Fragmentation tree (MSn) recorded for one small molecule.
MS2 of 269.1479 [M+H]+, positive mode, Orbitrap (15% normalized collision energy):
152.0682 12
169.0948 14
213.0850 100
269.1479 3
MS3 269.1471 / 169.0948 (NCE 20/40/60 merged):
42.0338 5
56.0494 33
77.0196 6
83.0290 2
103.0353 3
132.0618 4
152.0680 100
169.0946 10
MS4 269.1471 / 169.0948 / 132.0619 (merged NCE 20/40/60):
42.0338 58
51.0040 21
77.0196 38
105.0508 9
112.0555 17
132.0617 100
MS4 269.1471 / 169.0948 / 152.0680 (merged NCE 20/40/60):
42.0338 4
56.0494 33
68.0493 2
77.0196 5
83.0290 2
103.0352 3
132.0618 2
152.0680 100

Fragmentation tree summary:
C11H20F3N2O2+, minus C5H8O2 gives C6H12F3N2+, minus FH4N gives C6H8F2N+
C11H20F3N2O2+, minus C5H8O2 gives C6H12F3N2+, minus H3N gives C6H9F3N+
1. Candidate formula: C11H19F3N2O2
2. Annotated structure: CC(C)(C)OC(=O)NC1CNCC(C(F)(F)F)C1
